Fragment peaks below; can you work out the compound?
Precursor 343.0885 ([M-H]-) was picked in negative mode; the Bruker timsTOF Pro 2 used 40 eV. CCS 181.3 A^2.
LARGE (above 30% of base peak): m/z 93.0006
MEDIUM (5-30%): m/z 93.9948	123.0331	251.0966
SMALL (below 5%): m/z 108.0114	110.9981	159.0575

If [M-H]- is correct, the neutral compound is 343.0885 + 1.0073 = 344.0958 Da.
Mass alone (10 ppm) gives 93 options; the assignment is C15H21ClN2O3S, error -1.1 ppm, RDBE 6.
Sub-formulas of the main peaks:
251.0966 C13H16ClN2O-, loss of C2H4O2S
93.0006 C2H5O2S-, loss of C13H15ClN2O
Substructure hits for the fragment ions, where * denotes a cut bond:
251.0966 *NCC(=O)N1CCCCC1c1cccc(Cl)c1
93.0006 *S(=O)(=O)CC
Name: N-{2-[2-(3-chlorophenyl)piperidin-1-yl]-2-oxoethyl}ethane-1-sulfonamide; Formula: C15H21ClN2O3S; SMILES: CCS(=O)(=O)NCC(=O)N1CCCCC1c1cccc(Cl)c1
Similar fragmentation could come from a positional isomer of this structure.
